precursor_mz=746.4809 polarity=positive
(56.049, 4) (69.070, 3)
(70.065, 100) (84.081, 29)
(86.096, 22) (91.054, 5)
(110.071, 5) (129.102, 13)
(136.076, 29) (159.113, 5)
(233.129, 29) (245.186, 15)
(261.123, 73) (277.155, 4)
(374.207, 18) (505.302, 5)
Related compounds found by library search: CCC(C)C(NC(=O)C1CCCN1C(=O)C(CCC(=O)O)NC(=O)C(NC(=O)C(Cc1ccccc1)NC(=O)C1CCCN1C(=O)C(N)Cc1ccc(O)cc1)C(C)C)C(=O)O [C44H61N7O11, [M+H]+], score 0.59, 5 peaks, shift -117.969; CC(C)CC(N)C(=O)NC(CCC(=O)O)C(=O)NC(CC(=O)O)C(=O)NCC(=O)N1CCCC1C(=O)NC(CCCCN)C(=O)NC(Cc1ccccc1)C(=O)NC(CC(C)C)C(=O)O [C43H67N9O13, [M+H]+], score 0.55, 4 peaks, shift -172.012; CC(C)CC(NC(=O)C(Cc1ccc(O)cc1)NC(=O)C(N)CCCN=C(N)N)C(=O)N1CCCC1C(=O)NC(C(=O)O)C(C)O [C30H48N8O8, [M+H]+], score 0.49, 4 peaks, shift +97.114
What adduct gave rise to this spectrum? [M+H]+
Best-fit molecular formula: C38H63N7O8
How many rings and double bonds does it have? 11
Groups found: carboxylic acid; amide; phenol; primary amine; benzene ring; pyrrolidine
Any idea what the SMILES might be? CCC(C)C(NC(=O)C(Cc1ccc(O)cc1)NC(=O)C1CCCN1C(=O)C(NC(=O)C(N)CCCCN)C(C)CC)C(=O)NC(CC(C)C)C(=O)O
Assigned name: Neuromedin N
Which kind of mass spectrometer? Orbitrap ID-X, MSn scans merged into one pseudo-MS2
Collision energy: merged NCE 20/30/40/60
